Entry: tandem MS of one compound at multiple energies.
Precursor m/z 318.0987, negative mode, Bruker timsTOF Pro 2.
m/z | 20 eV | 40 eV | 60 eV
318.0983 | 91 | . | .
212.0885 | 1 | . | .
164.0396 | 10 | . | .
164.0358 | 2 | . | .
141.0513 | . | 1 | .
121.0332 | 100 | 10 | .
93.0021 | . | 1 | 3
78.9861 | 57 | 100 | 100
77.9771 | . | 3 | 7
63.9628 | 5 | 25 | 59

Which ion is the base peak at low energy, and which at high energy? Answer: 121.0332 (C4H9O2S-) and 78.9861 (CH3O2S-), respectively.
Which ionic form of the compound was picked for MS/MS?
[M-H]-
Which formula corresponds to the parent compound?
C14H19F2NO3S
Top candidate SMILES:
CCCS(=O)(=O)CC(=O)NCC(C)c1ccc(F)c(F)c1
